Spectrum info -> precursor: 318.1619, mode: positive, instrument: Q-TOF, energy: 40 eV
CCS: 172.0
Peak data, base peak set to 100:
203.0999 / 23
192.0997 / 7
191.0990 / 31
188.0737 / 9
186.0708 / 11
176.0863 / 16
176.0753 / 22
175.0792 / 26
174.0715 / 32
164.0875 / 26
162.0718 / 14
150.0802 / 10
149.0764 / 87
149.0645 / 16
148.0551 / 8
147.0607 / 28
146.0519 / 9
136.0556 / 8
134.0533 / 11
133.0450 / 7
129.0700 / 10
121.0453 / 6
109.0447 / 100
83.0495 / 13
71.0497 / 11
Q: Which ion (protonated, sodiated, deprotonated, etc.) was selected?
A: [M+H]+
Q: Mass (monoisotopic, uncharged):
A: 317.1540
Q: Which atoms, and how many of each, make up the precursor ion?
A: C17H21FN3O2+
Q: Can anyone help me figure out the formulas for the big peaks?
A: 203.0999 C12H12FN2+; 191.0990 C11H12FN2+; 176.0753 C10H9FN2+; 149.0764 C10H10F+; 147.0607 C10H8F+; 109.0447 C7H6F+; 83.0495 C5H7O+; 71.0497 C4H7O+
Q: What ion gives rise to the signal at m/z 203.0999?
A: C12H12FN2+
Q: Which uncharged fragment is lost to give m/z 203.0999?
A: C5H9NO2
Q: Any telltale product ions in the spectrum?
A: 109.0447 = fluorobenzyl
Q: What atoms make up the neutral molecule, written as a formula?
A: C17H20FN3O2
Q: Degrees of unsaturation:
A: 9
Q: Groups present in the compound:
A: primary amine, benzene ring, aryl fluoride
Q: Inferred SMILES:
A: Cc1ccc(F)cc1C1(c2noc(C3OCCC3CN)n2)CC1
